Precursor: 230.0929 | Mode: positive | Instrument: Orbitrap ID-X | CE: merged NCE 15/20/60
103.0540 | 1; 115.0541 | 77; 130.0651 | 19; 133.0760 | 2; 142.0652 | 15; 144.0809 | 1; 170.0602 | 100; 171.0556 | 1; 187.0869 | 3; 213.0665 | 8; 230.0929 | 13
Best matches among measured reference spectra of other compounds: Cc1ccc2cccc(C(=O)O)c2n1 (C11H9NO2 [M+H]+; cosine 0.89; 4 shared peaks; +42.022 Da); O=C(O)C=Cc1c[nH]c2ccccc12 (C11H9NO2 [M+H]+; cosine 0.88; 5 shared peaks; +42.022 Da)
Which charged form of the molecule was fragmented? [M+H]+
Which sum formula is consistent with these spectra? C12H11N3O2
